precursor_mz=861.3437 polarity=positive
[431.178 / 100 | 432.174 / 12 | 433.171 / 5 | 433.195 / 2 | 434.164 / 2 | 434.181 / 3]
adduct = [2M+H]+
formula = C21H26N4O4S
instrument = Bruker timsTOF Pro 2
collision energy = 20 eV
ccs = 289.2
